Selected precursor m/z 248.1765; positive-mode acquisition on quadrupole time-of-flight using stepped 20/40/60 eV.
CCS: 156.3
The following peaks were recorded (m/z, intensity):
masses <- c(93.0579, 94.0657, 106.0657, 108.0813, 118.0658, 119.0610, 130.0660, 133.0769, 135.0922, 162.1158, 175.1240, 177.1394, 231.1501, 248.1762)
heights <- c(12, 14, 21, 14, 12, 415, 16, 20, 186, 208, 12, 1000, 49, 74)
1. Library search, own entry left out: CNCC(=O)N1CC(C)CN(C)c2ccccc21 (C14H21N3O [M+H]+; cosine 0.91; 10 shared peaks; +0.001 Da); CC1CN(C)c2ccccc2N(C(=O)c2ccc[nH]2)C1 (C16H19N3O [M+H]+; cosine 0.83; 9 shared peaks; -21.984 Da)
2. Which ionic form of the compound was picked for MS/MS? [M+H]+
3. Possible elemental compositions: C11H22FN3O2 (-1.5 ppm), C14H21N3O (+3.1 ppm), C12H26NO2P (-3.6 ppm); 5 CHNOPSFCl formulas within 10 ppm
4. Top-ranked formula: C14H21N3O
5. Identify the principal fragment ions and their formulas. 231.1501 C14H19N2O+; 177.1394 C11H17N2+; 162.1158 C10H14N2+; 135.0922 C8H11N2+; 119.0610 C7H7N2+
6. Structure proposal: CC1CN(C)c2ccccc2N(C(=O)C(C)N)C1
